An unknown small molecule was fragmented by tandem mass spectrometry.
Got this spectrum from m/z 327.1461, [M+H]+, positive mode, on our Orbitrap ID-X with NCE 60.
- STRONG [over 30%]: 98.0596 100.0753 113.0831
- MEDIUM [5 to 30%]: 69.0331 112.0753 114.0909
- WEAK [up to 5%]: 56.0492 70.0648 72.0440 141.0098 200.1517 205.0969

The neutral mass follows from [M+H]+ as 327.1461 - 1.0073 = 326.1388 Da.
Mass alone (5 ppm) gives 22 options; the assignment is C16H23ClN2O3, error -2.7 ppm, RDBE 6.
MS2 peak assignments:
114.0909 C6H12NO+, loss of C10H12ClNO2
113.0831 C6H11NO+, loss of C10H13ClNO2
112.0753 C6H10NO+, loss of C10H14ClNO2
100.0753 C5H10NO+, loss of C11H14ClNO2; methylene-morpholinium
98.0596 C5H8NO+, loss of C11H16ClNO2
69.0331 C4H5O+, loss of C12H19ClN2O2
Substructure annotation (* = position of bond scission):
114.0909 *CCN1CCOCC1
113.0831 *CCN1CCOCC1
112.0753 *CCN1CCOCC1
100.0753 *CN1CCOCC1
Compound: CC(C)(Oc1ccc(Cl)cc1)C(=O)NCCN1CCOCC1; Formula: C16H23ClN2O3
